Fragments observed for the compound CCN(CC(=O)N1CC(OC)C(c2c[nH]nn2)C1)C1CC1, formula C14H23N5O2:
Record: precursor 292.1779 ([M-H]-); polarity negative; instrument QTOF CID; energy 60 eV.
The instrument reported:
81.0339 13 C5H5O-
82.0421 9 C3H4N3-
90.0352 5 C6H4N-
93.0477 15 C5H5N2-
94.0419 21 C4H4N3-
94.0454 6
104.0367 27 C6H4N2-
106.0416 5 C5H4N3-
107.0495 100 C7H7O-
108.0565 62 C5H6N3-
122.0340 5 C5H4N3O-
133.0521 73 C6H5N4-
135.0672 68 C6H7N4-
165.0768 6 C7H9N4O-
167.0929 40 C7H11N4O-
177.0805 25
